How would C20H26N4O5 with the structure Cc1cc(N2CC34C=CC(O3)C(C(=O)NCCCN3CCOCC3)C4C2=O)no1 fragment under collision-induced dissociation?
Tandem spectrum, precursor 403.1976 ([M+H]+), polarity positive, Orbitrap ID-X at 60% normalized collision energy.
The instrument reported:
STRONG (30-100%): 110.0233; 138.0546
MEDIUM (5-30%): 225.1233
